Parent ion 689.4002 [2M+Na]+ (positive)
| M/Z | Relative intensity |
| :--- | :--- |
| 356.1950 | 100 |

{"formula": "C18H27N3O3", "instrument": "Bruker timsTOF Pro 2", "collision_energy": "40 eV", "ccs": "284.0"}
